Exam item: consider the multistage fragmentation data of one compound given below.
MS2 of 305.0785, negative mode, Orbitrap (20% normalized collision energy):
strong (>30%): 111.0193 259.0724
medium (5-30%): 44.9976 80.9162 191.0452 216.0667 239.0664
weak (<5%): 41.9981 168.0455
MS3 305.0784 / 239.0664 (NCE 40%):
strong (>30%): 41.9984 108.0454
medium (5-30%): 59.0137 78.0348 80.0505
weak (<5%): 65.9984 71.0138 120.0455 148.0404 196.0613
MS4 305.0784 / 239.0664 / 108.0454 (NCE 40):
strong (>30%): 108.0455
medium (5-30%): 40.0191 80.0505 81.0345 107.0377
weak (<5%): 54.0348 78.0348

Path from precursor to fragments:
C11H14FN2O7-, minus CH3FO2 gives C10H11N2O5-
1. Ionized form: [M+HCOO]-
2. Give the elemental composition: C10H13FN2O5
3. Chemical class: Pyrimidine 2-deoxyribonucleosides
4. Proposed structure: FC1(C)C(O)C(CO)OC1n1ccc(=O)[nH]c1=O
